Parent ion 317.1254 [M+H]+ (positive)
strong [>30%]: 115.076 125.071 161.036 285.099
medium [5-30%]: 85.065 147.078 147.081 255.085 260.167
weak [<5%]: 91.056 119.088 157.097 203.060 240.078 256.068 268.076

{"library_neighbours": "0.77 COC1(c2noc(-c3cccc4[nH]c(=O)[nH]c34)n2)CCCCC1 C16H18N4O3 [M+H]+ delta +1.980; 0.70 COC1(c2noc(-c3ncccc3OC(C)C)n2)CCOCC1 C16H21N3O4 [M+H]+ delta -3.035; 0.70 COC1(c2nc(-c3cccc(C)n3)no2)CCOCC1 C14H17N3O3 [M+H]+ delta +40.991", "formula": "C15H16N4O4", "smiles": "COC1(c2noc(-c3cccc4[nH]c(=O)[nH]c34)n2)CCOCC1", "instrument": "Bruker timsTOF Pro 2", "collision_energy": "20 eV", "ccs": "171.6"}
